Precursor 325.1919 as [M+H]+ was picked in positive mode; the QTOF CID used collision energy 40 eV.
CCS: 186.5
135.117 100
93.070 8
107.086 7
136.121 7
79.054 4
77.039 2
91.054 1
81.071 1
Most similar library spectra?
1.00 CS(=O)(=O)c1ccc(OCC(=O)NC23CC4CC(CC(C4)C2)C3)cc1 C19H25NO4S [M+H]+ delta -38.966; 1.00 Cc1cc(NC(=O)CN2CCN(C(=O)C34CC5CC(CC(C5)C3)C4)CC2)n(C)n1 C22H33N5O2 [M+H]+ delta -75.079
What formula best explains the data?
C20H24N2O2
Calculated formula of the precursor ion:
C20H25N2O2+
Assign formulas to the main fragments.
135.117 C10H15+; 107.086 C8H11+; 93.070 C7H9+; 79.054 C6H7+
Which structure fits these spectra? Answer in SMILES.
O=C1CCc2cc(C(=O)NC34CC5CC(CC(C5)C3)C4)ccc2N1
